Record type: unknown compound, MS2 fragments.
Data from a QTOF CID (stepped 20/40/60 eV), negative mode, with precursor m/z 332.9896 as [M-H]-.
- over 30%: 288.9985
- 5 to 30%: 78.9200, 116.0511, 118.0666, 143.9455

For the [M-H]- case the neutral comes to 332.9896 + 1.0073 = 333.9969 Da.
Elemental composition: C14H11BrN2O3, +4.7 ppm, RDBE 10.
What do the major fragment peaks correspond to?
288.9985 C13H10BrN2O-, loss of carbon dioxide (CO2)
143.9455 C4H3BrN-, loss of C10H7NO3
118.0666 C8H8N-, loss of C6H2BrNO3
116.0511 C8H6N-, loss of C6H4BrNO3
78.9200 Br-, loss of C14H10N2O3; bromide
Identified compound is 1-(4-bromo-1H-pyrrole-2-carbonyl)-2,3-dihydro-1H-indole-3-carboxylic acid; C14H11BrN2O3; O=C(O)C1CN(C(=O)c2cc(Br)c[nH]2)c2ccccc21
